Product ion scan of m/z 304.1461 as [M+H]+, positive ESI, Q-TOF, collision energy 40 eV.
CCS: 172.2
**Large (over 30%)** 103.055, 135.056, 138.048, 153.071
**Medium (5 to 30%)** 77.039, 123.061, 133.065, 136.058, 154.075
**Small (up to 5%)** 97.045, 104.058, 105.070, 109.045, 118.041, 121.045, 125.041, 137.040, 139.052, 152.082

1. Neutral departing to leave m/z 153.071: C7H9N3O
2. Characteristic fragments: 109.045 = fluorobenzyl, 77.039 = phenyl
3. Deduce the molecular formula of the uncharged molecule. C16H18FN3O2
4. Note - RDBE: 9
5. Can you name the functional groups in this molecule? amide; methoxy; benzene ring; pyrazole; aryl fluoride
6. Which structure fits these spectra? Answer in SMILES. COc1ccc(F)cc1C(C)NC(=O)c1cc2n(n1)CCC2
7. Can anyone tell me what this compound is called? N-[1-(5-fluoro-2-methoxyphenyl)ethyl]-4H,5H,6H-pyrrolo[1,2-b]pyrazole-2-carboxamide
